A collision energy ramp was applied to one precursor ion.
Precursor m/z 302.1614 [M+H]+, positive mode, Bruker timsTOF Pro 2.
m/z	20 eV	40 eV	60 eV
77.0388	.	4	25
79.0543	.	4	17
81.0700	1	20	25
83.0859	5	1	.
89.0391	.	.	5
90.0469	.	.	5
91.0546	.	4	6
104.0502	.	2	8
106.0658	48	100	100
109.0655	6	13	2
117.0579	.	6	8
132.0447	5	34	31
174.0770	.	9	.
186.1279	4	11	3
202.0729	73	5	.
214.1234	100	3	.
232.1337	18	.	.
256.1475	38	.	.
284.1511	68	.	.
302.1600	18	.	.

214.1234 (C14H16NO+) is most intense at low collision energy but is overtaken by 106.0658 (C7H8N+) at high collision energy.
{"formula": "C15H19N5O2", "name": "1-hydroxy-N-{4-[(1H-1,2,3,4-tetrazol-5-yl)methyl]phenyl}cyclohexane-1-carboxamide", "smiles": "C1(O)(C(=O)Nc2ccc(Cc3nnn[nH]3)cc2)CCCCC1"}
